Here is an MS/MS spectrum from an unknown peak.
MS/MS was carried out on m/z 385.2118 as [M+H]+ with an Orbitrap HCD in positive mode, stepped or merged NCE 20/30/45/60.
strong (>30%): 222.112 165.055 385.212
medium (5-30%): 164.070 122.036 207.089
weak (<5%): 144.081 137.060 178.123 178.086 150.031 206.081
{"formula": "C22H28N2O4", "smiles": "COc1cccc(C(=O)NCCCN2CCOC(c3ccccc3)C2)c1OC"}
